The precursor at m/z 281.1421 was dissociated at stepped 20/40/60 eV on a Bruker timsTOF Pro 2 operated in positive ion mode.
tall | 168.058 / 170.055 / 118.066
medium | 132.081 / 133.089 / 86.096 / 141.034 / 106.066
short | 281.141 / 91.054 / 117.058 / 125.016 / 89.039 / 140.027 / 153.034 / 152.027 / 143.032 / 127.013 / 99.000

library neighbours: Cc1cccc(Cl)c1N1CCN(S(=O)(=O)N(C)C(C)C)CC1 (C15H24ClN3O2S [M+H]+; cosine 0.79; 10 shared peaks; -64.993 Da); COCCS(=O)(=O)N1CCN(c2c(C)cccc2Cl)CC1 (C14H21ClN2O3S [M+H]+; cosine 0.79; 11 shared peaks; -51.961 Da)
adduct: [M+H]+
candidate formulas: C15H21ClN2O (+2.1 ppm), C14H21N2O2P (+2.7 ppm), C13H26ClO2P (-3.8 ppm), C16H16N4O (+8.6 ppm); 21 CHNOPSFCl formulas within 10 ppm
formula: C15H21ClN2O
smiles: Cc1cc(Cl)ccc1NC(C)C(=O)NC1CCCC1
name: 2-[(4-chloro-2-methylphenyl)amino]-N-cyclopentylpropanamide
